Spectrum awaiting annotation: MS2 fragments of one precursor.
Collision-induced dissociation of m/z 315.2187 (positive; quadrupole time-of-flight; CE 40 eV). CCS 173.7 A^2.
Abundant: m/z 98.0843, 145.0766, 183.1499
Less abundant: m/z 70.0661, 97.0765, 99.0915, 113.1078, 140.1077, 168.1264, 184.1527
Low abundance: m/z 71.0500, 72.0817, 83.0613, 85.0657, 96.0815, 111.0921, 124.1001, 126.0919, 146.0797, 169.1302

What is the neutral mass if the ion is [M+H]+? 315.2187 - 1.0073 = 314.2114 Da.
Only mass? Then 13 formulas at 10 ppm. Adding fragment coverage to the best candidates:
C15H27FN4O2 -1.2 ppm, 75%
C18H26N4O +2.4 ppm, 86%
C16H31N2O2P -2.8 ppm, 75%
C17H31ClN2O -3.4 ppm, 75%
C15H30N4OS -8.3 ppm, 75%
Most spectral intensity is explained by C18H26N4O; it sits at +2.4 ppm with RDBE 8.
Identify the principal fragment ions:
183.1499 C10H19N2O+, loss of C8H8N2
168.1264 C9H16N2O+, loss of C9H11N2
145.0766 C9H9N2+, loss of C9H18N2O
140.1077 C8H14NO+, loss of C10H13N3
113.1078 C6H13N2+, loss of C12H14N2O
98.0843 C5H10N2+, loss of C13H17N2O
97.0765 C5H9N2+, loss of C13H18N2O
83.0613 C4H7N2+, loss of C14H20N2O
70.0661 C4H8N+, loss of C14H19N3O
Answer: C18H26N4O, Cn1c(CN2CCN(CC3CCCO3)CC2)nc2ccccc21
